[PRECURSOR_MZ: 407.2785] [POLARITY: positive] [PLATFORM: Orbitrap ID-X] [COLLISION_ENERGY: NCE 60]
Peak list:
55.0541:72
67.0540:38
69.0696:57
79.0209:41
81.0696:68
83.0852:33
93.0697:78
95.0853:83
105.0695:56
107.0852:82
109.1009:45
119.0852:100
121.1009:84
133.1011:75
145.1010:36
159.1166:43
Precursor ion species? [M+H-2H2O]+. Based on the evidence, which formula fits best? C24H42O7. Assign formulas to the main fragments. 121.1009 C9H13+; 119.0852 C9H11+; 95.0853 C7H11+. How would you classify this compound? Prenol lipids / Diterpenoids. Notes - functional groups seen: carboxylic acid; ester; alcohol. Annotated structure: CC(CCOC(=O)CCC(=O)O)CCC1(C)C(C)CCC2(C)C1CC(O)C(O)C2(C)O.
